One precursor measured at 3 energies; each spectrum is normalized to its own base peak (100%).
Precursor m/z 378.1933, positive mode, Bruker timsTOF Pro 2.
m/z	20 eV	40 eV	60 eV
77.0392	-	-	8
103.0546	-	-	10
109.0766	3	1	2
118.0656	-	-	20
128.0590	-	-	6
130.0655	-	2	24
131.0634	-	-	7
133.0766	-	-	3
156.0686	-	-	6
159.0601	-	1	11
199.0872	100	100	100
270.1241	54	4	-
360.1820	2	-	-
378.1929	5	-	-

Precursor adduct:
[M+H]+
Base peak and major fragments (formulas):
270.1241 C15H16N3O2+, 199.0872 C12H11N2O+
Composition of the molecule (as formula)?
C21H23N5O2
Identify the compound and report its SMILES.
c1(-n2nc(C)c(C(=O)N(C)CC(=O)Nc3cc(C)ccn3)c2C)ccccc1
